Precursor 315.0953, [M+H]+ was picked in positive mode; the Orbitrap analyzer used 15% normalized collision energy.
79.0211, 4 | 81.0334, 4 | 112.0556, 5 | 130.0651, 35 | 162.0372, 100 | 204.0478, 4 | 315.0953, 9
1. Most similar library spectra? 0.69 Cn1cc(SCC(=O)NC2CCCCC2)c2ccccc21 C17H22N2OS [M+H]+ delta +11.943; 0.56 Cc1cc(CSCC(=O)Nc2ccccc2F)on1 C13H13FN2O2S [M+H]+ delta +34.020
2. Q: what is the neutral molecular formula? C17H15FN2OS
3. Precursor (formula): C17H16FN2OS+
4. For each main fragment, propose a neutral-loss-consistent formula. 162.0372 C9H8NS+, 130.0651 C9H8N+, 112.0556 C6H7FN+
5. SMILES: Cc1[nH]c2ccccc2c1SCC(=O)Nc1ccc(F)cc1
